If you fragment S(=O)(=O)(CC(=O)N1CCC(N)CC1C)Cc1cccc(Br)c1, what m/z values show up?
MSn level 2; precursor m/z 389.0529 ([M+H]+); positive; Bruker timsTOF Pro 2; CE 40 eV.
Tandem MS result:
> 30 %: 168.965 [C7H6Br+] 98.096 [C6H12N+] | 5–30 %: 81.070 [C6H9+] | ≤ 5 %: 152.093 139.097 [C8H13NO+] 138.091 [C8H12NO+] 124.075 [C7H10NO+] 97.087 [C6H11N+] 84.079 [C5H10N+] 84.043 [C4H6NO+] 82.064 [C5H8N+]
CCS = 174.6
